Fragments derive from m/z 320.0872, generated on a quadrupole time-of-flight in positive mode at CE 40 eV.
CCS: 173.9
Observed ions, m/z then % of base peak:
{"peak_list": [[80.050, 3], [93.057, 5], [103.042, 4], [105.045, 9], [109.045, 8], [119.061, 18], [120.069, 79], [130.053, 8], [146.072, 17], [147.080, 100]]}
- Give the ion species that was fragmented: [M+H]+
- What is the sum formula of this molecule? C15H14FN3O2S
- Predicted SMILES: Cc1cc2[nH]ncc2cc1NS(=O)(=O)Cc1cccc(F)c1
